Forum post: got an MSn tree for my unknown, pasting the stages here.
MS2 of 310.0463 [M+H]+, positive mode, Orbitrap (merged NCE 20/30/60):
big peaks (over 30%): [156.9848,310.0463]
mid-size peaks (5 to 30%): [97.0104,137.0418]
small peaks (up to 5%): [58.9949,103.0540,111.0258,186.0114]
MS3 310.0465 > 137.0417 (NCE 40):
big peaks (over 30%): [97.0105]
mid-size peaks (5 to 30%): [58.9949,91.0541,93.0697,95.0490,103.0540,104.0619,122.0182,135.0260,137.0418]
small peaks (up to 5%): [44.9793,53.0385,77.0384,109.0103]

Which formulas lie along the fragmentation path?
C15H14ClFNOS+ -(C7H5ClFNO)-> C8H9S+
formula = C15H13ClFNOS
smiles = c1(C2CCN(C(=O)c3ccc(F)cc3Cl)C2)cccs1
